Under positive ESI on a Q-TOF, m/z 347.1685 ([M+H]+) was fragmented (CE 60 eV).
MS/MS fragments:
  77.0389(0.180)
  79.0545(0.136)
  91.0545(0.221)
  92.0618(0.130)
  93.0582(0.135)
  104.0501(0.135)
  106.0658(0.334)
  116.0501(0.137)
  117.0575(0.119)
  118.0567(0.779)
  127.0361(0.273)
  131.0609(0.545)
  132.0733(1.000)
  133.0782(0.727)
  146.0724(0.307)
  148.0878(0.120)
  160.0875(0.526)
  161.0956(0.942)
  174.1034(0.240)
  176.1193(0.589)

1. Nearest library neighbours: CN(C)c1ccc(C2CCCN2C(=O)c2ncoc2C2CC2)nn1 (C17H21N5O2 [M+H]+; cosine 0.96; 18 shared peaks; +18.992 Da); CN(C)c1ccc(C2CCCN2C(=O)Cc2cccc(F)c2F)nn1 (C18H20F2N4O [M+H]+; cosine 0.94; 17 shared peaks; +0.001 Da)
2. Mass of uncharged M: 346.1605
3. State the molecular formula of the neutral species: C18H20F2N4O
4. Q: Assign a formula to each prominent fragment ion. 131.0609 C8H7N2+, 127.0361 C7H5F2+, 91.0545 C7H7+, 77.0389 C6H5+
5. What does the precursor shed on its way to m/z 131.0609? C10H14F2N2O
6. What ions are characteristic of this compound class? 91.0545 = benzyl/tropylium, 77.0389 = phenyl
7. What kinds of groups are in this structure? amide, benzene ring, pyrrolidine, aryl fluoride
8. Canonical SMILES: CN(C)c1ccc(C2CCCN2C(=O)Cc2cc(F)ccc2F)nn1
